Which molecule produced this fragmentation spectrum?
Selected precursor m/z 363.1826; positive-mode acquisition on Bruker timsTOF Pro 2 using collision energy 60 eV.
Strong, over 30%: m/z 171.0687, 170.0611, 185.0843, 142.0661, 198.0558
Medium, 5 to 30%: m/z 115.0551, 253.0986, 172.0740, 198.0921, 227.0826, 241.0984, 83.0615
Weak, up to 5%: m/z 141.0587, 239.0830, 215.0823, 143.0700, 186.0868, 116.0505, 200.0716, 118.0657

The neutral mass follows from [M+H]+ as 363.1826 - 1.0073 = 362.1753 Da.
Mass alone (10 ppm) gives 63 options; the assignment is C21H22N4O2, error +2.9 ppm, RDBE 13.
What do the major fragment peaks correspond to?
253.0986 C15H13N2O2+, loss of C6H10N2
241.0984 C14H13N2O2+, loss of C7H10N2
239.0830 C14H11N2O2+, loss of C7H12N2
227.0826 C13H11N2O2+, loss of C8H12N2
198.0558 C12H8NO2+, loss of C9H15N3
170.0611 C11H8NO+, loss of C10H15N3O
142.0661 C10H8N+, loss of C11H15N3O2
141.0587 C10H7N+, loss of C11H16N3O2
83.0615 C4H7N2+, loss of C17H16N2O2
Formula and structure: C21H22N4O2; c1cnn(C)c1C1CCCCN1C(=O)c1cccc(Oc2ccncc2)c1
